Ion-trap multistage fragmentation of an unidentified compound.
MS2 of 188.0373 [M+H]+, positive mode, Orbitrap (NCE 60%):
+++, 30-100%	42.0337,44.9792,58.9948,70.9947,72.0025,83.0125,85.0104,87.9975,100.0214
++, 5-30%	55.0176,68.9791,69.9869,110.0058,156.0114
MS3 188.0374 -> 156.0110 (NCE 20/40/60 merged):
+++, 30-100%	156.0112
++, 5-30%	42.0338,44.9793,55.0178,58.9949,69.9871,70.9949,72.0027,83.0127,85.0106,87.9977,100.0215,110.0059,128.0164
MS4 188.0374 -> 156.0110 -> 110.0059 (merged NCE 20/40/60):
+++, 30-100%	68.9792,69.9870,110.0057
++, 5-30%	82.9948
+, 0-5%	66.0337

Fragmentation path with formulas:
C7H10NO3S+ -(CH4O)-> C6H6NO2S+ -(CH2O2)-> C5H4NS+
1. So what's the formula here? C7H9NO3S
2. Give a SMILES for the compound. COCc1nc(C)c(C(=O)O)s1
